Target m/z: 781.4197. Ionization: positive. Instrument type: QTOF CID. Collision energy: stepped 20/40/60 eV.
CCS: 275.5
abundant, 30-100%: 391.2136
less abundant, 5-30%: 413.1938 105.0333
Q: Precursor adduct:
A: [2M+H]+
Q: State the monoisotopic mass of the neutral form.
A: 390.2056
Q: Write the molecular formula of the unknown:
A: C23H26N4O2
Q: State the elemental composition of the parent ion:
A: C46H53N8O4+
Q: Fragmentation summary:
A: 391.2136 C23H27N4O2+; 105.0333 C7H5O+
Q: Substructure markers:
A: 105.0333 = benzoyl
Q: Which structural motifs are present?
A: amide; nitrile; benzene ring; pyridine; piperidine
Q: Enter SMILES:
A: Cc1ccc(C#N)c(NC2CCOC2C2CCN(C(=O)c3ccccc3)CC2)n1
